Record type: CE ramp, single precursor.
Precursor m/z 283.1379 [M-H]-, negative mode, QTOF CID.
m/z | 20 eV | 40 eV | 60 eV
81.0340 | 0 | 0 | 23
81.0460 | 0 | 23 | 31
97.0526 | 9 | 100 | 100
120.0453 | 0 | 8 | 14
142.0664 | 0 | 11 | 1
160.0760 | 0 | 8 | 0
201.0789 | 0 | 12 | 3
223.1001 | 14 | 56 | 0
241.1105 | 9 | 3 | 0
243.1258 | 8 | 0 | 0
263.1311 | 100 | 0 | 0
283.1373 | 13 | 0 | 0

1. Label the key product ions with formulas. 263.1311 C13H16FN4O-; 223.1001 C10H12FN4O-; 201.0789 C10H9N4O-; 120.0453 C7H6NO-; 81.0340 C5H5O-
2. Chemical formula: C13H18F2N4O
3. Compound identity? N-[(4-cyclopropyl-4H-1,2,4-triazol-3-yl)methyl]-3,3-difluorocyclohexane-1-carboxamide
4. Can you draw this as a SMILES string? O=C(NCc1nncn1C1CC1)C1CCCC(F)(F)C1
